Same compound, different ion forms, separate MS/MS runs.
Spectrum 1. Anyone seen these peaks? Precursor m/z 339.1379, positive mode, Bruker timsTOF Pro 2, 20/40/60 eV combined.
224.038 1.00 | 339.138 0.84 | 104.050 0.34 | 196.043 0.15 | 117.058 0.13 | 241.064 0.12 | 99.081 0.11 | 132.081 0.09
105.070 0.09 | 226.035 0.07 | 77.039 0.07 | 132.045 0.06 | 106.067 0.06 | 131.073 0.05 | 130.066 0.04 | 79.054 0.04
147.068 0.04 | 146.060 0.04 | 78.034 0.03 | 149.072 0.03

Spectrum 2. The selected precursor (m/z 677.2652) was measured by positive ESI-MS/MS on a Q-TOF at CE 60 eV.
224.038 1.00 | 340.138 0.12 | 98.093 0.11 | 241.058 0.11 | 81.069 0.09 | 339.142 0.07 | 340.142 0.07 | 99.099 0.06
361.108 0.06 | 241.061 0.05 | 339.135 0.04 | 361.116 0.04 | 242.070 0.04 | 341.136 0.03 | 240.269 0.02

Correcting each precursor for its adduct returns 338.1306 from 339.1379 as [M+H]+, 338.1290 from 677.2652 as [2M+H]+.
Give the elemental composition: C16H22N2O4S
Which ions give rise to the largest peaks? from the [2M+H]+ precursor, 224.038 C10H10NO3S+, 81.069 C6H9+
SMILES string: CC(NC(=O)c1cccc(N2CCCS2(=O)=O)c1)C1CCCO1
